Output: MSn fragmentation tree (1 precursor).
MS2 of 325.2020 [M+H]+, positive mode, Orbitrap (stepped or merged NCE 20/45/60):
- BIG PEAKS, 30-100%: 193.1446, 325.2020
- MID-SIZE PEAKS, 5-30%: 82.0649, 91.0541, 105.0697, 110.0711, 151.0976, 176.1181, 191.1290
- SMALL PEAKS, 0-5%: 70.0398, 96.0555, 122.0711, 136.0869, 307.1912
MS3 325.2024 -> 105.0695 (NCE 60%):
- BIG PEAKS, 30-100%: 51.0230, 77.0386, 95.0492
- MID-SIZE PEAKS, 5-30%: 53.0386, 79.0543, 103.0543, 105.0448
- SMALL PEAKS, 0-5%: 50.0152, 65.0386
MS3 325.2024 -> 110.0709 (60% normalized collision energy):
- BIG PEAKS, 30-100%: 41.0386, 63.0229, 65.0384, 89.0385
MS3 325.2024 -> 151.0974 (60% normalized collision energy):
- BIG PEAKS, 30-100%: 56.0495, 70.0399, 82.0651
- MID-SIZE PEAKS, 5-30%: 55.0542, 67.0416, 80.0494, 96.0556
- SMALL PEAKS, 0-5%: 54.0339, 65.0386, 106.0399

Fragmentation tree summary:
C19H25N4O+ -(C11H16N4O)-> C8H9+
C19H25N4O+ -(C14H17NO)-> C5H8N3+
C19H25N4O+ -(C12H14O)-> C7H11N4+
- Provide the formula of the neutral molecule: C19H24N4O
- Connectivity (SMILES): O=C(CCc1ccccc1)N1CCC(c2nncn2C2CC2)CC1
